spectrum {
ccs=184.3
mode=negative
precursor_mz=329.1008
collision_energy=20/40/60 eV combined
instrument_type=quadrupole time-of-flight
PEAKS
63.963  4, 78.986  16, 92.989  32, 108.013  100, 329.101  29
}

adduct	[M-H]-
candidate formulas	C14H22N2O3S2 (+2.7 ppm), C12H11FN10O (-6.2 ppm), C9H20FN4O6P (-7.2 ppm); 70 CHNOPSFCl formulas within 10 ppm
formula	C14H22N2O3S2
precursor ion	C14H21N2O3S2-
fragments	108.013 C2H6NO2S-, 92.989 CH3NO2S-, 78.986 CH3O2S-, 63.963 O2S-
smiles	CC1(C)CCc2sc(CNC(=O)CS(=O)(=O)NC)cc2C1
